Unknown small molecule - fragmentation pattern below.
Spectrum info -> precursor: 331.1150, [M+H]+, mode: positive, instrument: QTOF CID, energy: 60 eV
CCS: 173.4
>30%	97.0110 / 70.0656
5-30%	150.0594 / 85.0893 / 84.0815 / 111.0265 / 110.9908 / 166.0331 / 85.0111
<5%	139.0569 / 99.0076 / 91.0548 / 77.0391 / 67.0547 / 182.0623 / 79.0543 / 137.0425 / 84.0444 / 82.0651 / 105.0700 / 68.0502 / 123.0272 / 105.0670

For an [M+H]+ ion, the uncharged species has mass 331.1150 - 1.0073 = 330.1077 Da.
Of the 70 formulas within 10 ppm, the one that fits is C14H22N2O3S2 (+1.6 ppm, RDBE 5).
Key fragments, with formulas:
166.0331 C8H8NOS+, loss of C6H15NO2S
150.0594 C5H12NO2S+, loss of C9H11NOS
111.0265 C6H7S+, loss of C8H16N2O3S
97.0110 C5H5S+, loss of C9H18N2O3S
85.0893 C5H11N+, loss of C9H12NO3S2
84.0815 C5H10N+, loss of C9H13NO3S2
70.0656 C4H8N+, loss of C10H15NO3S2
Substructure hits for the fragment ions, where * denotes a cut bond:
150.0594 *N1CCS(=O)(=O)C(C)C1
70.0656 *NCC(*)(C)C
Output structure CC1CN(C(=O)NCC(C)(C)c2cccs2)CCS1(=O)=O, formula C14H22N2O3S2.
